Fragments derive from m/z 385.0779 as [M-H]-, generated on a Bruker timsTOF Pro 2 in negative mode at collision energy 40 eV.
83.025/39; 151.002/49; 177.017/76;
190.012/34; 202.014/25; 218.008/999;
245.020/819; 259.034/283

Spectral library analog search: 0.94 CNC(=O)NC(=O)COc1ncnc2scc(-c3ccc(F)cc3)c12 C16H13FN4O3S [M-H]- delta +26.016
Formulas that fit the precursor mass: C10H17ClF2N8O2S (0.0 ppm), C18H15FN4O3S (+0.7 ppm), C17H20Cl2F4O (+6.3 ppm), C15H17Cl2FN6O (+7.0 ppm), C13H13F3N8OS (-8.6 ppm); 187 CHNOPSFCl formulas within 10 ppm
Molecular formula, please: C18H15FN4O3S
Proposed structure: C=CCNC(=O)NC(=O)COc1ncnc2scc(-c3ccc(F)cc3)c12
What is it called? 1-(2-{[5-(4-fluorophenyl)thieno[2,3-d]pyrimidin-4-yl]oxy}acetyl)-3-(prop-2-en-1-yl)urea
